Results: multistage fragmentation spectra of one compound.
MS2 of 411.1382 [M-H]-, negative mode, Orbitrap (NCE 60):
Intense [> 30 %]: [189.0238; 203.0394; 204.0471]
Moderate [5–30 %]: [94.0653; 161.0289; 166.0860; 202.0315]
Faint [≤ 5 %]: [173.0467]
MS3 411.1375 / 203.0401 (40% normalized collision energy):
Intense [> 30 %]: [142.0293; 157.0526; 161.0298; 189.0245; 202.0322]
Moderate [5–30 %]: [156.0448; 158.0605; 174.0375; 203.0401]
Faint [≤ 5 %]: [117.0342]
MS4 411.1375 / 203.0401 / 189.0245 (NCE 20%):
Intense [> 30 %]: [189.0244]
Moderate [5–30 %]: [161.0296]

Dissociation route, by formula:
C22H23N2O4S-, minus C11H14NO3 gives C11H9NOS-, minus CH2 gives C10H7NOS-
From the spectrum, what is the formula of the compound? C22H24N2O4S
Structure, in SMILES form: CCOC(=O)c1c(C)[nH]c(C(=O)CSc2cc(C)c3ccc(OC)cc3n2)c1C
